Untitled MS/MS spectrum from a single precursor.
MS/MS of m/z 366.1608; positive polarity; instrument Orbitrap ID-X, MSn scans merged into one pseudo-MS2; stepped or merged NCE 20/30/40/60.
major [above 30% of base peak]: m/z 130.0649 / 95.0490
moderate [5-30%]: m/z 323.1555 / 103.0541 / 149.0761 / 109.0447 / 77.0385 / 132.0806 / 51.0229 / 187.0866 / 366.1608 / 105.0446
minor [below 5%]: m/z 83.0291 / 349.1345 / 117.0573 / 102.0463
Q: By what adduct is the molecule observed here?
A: [M+H]+
Q: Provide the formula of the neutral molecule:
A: C21H20FN3O2
Q: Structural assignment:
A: NC(=O)c1cn(CC(=O)N2CCCC2c2ccc(F)cc2)c2ccccc12
